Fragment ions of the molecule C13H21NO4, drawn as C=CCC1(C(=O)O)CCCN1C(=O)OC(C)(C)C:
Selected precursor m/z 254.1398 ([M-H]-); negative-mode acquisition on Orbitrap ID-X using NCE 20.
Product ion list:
254.1396	100 <C13H20NO4->
180.0661	20 <C9H10NO3->
154.0868	13 <C8H12NO2->
136.0762	75 <C8H10NO->
108.0813	12 <C7H10N->
73.0652	15 <C4H9O->
41.9980	13 <CNO->
